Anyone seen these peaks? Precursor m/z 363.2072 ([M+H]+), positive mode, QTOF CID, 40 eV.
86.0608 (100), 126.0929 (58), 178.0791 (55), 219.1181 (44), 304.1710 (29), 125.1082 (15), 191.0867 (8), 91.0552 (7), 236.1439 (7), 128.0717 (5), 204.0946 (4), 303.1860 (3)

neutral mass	362.1994
formula	C23H26N2O2
fragments	178.0791 C14H10+; 126.0929 C7H12NO+; 86.0608 C4H8NO+
diagnostic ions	91.0552 = benzyl/tropylium
smiles	CC(=O)NCCCC(=O)NCC1CC2c3ccccc3C1c1ccccc12
